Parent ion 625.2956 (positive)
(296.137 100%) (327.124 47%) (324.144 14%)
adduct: [2M+Na]+
neutral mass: 301.1539
formula: C15H19N5O2
fragments: 324.144 C15H19N5NaO2+
smiles: CCc1ccc(-c2nnn(CC(=O)N3CCOCC3)n2)cc1
instrument: Bruker timsTOF Pro 2
collision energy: 40 eV
ccs: 249.2
